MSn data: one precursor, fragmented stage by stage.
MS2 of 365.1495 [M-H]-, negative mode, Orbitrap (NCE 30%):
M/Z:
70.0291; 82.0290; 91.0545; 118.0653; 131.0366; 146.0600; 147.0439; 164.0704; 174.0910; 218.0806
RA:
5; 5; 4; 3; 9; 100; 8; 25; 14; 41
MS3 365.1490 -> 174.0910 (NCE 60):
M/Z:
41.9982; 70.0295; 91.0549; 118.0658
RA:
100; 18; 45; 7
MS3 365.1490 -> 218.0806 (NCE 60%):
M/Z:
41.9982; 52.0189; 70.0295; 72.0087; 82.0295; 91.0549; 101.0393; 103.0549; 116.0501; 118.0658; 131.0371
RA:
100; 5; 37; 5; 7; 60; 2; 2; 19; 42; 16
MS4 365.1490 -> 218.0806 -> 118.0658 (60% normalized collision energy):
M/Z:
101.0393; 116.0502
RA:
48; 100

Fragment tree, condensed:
C21H21N2O4- -(C9H9NO)-> C12H12NO3- -(C4H4O3)-> C8H8N-
Identify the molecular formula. C21H22N2O4
Class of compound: Organic acids and derivatives > Carboxylic acids and derivatives > Amino acids, peptides, and analogues
Which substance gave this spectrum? EiM08-13459
SMILES: COc1cccc2ccn(CCC(=O)NC(Cc3ccccc3)C(=O)O)c12
